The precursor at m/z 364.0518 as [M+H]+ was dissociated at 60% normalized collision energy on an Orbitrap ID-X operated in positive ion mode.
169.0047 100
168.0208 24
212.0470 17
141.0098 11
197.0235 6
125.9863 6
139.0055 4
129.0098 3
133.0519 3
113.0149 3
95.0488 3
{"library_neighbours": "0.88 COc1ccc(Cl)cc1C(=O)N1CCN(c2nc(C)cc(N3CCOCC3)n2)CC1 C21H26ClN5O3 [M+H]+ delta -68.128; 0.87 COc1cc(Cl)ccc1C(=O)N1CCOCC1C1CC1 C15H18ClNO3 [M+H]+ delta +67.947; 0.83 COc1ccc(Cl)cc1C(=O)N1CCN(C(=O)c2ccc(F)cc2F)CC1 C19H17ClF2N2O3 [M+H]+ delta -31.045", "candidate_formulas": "C16H14ClN3O3S (+0.2 ppm), C23H10NO2P (-1.1 ppm), C13H15ClFN3O4S (-2.9 ppm); 70 CHNOPSFCl formulas within 5 ppm", "formula": "C16H14ClN3O3S", "precursor_ion": "C16H15ClN3O3S+", "fragments": "212.0470 C10H11ClNO2+, 169.0047 C8H6ClO2+, 168.0208 C8H7ClNO+", "smiles": "COc1cc(Cl)ccc1C(=O)NCCn1cnc2ccsc2c1=O"}
